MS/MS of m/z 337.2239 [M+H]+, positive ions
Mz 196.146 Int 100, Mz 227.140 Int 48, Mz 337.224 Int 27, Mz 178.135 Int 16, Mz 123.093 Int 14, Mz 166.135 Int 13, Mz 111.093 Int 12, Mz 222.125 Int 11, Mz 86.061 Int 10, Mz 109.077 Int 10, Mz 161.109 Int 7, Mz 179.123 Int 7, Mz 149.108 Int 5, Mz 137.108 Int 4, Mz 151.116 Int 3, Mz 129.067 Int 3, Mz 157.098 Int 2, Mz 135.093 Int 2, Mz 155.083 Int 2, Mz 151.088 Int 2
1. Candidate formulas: C17H28N4O3 (+1.4 ppm), C15H30F2N4S (+2.1 ppm), C12H26F2N8O (-9.3 ppm); 19 CHNOPSFCl formulas within 10 ppm
2. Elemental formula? C17H28N4O3
3. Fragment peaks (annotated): 227.140 C11H19N2O3+; 196.146 C10H18N3O+; 178.135 C10H16N3+
4. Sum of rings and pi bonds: 6
5. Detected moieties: urea, pyrazole
6. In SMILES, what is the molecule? Cc1nn(C)c(C)c1C1OCCC1NC(=O)NC(C)C1CCOC1
7. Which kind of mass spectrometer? Bruker timsTOF Pro 2
8. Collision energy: stepped 20/40/60 eV
9. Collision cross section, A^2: 173.6
